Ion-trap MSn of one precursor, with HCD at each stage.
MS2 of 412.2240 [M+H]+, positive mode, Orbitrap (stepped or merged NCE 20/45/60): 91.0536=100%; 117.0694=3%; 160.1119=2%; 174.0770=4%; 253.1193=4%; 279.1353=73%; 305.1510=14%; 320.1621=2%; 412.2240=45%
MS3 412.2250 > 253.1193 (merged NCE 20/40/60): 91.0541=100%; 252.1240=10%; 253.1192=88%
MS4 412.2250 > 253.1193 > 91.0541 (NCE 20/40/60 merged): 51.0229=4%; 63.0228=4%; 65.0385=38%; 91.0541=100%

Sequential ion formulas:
C24H26N7+ -(C11H13N)-> C13H13N6+ -(C6H6N6)-> C7H7+
FORMULA	C24H25N7
SMILES	n1c(N2CCN(Cc3ccccc3)CC2)nc(NCc2ccccc2)c2nccnc12
